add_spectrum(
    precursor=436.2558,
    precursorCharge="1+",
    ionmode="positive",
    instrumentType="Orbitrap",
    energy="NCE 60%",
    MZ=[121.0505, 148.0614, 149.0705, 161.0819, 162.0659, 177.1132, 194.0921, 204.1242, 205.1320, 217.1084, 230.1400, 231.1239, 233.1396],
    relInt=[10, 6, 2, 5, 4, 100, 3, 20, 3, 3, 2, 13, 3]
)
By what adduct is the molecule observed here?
[M+H]+
Based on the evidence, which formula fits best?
C22H29N9O
Which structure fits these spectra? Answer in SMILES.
CN(C(=O)c1ccc(N2CCCC2)nn1)C1CN(c2ccc3nnc(C(C)(C)C)n3n2)C1
